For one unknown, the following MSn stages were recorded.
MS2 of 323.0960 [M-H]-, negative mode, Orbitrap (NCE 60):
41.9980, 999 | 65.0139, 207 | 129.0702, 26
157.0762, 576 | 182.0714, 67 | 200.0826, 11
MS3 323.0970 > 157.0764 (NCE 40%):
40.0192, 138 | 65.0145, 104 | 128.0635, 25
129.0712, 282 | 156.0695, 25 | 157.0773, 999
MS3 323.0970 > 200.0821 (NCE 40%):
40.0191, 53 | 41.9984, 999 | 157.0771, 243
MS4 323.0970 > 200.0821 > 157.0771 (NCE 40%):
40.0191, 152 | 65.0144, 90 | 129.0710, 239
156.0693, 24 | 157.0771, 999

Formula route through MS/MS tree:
C17H15N4OS- -(C7H6N2OS)-> C10H9N2-
C17H15N4OS- -(C6H5NS)-> C11H10N3O- -(CHNO)-> C10H9N2-
Question: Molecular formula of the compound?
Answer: C17H16N4OS
Question: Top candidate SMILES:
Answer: c1(C(=O)NN=Cc2sccc2C)cc(-c2ccc(C)cc2)n[nH]1
